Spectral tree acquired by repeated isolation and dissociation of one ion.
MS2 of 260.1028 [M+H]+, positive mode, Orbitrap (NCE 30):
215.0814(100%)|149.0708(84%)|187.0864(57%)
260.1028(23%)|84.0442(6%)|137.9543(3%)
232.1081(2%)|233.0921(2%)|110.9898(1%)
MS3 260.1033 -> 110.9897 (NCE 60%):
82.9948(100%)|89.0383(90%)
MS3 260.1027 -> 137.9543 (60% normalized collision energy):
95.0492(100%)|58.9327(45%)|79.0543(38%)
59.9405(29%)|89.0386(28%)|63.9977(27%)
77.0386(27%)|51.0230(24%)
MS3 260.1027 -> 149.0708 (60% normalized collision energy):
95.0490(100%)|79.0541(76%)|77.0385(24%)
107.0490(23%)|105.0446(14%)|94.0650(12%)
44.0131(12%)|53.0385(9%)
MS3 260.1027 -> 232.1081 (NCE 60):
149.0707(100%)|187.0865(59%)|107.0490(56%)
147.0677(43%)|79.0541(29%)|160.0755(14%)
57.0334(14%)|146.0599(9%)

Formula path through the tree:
C13H14N3O3+ -(C5H5NO2)-> C8H9N2O+
C13H14N3O3+ -(CO)-> C12H14N3O2+
FORMULA: C13H13N3O3
SMILES: Cc1ccc2oc(NC3CCC(=O)NC3=O)nc2c1
